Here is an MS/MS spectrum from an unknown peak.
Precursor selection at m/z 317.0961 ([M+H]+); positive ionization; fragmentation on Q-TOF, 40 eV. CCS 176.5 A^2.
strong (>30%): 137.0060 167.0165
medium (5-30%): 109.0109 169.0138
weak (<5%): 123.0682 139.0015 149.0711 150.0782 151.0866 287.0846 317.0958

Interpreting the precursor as [M+H]+ gives M = 317.0961 - 1.0073, i.e. 316.0888 Da.
Of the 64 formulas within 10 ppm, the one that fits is C16H16N2O3S (+2.1 ppm, RDBE 10).
Key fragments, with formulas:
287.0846 C15H15N2O2S+, loss of formaldehyde (CH2O)
167.0165 C8H7O2S+, loss of C8H10N2O
137.0060 C7H5OS+, loss of C9H12N2O2
109.0109 C6H5S+, loss of C10H12N2O3
Putative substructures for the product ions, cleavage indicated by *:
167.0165 *C(=O)c1cc2c(s1)CCOC2
137.0060 *c1cc2c(s1)CCOC2
The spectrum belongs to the C16H16N2O3S compound Cc1cnc2c(c1)N(C(=O)c1cc3c(s1)CCOC3)CCO2.
